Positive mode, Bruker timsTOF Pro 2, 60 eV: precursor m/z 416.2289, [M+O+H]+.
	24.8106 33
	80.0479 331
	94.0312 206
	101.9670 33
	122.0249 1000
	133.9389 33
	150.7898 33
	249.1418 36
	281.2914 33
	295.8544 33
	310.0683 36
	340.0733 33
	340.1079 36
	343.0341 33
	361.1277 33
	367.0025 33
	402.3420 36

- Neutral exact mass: 399.2270
- Empirical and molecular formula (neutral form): C21H29N5O3
- Write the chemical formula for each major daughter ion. 122.0249 C6H4NO2+; 80.0479 C5H6N+
- What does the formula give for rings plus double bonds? 10
- Suggested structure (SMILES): COC1CC(CNC(=O)c2cccnc2OCC(C)C)N(c2cc(C)ncn2)C1
